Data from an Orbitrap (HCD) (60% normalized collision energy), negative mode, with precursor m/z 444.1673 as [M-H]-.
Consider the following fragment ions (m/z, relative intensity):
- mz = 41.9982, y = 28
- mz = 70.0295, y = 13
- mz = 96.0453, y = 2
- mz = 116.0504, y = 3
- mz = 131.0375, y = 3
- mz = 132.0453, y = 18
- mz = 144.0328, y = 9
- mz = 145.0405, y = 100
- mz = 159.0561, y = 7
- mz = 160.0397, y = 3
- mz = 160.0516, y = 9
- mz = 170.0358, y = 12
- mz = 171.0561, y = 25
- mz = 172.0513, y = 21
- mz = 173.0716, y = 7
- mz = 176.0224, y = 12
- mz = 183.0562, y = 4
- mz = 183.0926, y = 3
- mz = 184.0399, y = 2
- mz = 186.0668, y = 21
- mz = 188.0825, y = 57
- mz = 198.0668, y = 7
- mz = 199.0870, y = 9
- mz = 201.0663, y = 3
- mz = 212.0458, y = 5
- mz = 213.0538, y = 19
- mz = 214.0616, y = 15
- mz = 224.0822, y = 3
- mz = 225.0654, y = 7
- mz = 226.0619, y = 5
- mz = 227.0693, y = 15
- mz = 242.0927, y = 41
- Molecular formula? C24H23N5O4
- Name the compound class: Organoheterocyclic compounds > Diazanaphthalenes > Benzodiazines
- Name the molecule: Fumiquinazoline a
- SMILES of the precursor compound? CC1NC2N(C1=O)c1ccccc1C2(O)CC1C(=O)NC(C)c2nc3ccccc3c(=O)n21
